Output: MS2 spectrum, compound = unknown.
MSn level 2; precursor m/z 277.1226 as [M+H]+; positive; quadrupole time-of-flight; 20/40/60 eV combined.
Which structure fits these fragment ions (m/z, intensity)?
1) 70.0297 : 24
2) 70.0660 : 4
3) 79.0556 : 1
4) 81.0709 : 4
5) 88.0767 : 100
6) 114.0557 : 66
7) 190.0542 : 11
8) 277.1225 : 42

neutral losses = C4H9NO (morpholine) to 190.0542
formula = C11H20N2O4S
smiles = C1CCC(CNC(=O)N2CCOCC2)S(=O)(=O)C1
